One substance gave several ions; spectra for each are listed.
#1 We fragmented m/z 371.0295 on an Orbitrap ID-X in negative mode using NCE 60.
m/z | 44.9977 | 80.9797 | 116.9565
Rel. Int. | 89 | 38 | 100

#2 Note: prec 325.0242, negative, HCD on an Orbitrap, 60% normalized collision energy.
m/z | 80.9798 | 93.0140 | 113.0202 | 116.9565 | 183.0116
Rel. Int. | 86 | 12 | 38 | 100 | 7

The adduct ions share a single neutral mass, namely 326.0313 from 371.0295 as [M+HCOO]-; 326.0315 from 325.0242 as [M-H]-.
- Composition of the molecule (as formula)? C14H15ClN2OS2
- What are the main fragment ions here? from the [M+HCOO]- precursor, 116.9565 C4H2ClS-
- Top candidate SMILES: O=C(NC1CCN(Cc2ccsc2)C1)c1ccc(Cl)s1
